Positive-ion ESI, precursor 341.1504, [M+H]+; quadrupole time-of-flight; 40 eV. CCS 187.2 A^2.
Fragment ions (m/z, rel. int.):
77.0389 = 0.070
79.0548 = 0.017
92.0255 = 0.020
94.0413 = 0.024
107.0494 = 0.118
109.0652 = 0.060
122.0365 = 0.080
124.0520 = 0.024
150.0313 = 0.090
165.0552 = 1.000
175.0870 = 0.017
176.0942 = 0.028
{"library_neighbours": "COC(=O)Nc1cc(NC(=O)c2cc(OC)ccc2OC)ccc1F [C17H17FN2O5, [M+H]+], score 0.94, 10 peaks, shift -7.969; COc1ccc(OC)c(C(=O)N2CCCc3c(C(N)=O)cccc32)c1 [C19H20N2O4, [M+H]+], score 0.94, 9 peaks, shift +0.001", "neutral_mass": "340.1423", "formula": "C19H20N2O4", "smiles": "COc1ccc(OC)c(C(=O)Nc2ccc3c(c2)CCC(=O)N3C)c1"}
